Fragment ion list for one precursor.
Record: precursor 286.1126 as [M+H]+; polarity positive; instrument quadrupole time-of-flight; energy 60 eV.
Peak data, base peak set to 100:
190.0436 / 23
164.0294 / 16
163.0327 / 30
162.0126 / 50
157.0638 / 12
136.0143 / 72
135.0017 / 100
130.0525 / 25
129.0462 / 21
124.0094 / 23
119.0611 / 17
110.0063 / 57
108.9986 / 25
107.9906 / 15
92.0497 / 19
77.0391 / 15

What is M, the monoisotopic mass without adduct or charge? 285.1048. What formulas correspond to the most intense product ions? 163.0327 C8H7N2S+, 162.0126 C7H4N3S+, 135.0017 C6H3N2S+. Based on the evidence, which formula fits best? C14H15N5S. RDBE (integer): 10. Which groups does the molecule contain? aniline nitrogen; thiophene; pyrazole; pyrimidine. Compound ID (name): 3,5-dimethyl-1-(1-{thieno[2,3-d]pyrimidin-4-yl}azetidin-3-yl)-1H-pyrazole. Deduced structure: Cc1cc(C)n(C2CN(c3ncnc4sccc34)C2)n1.
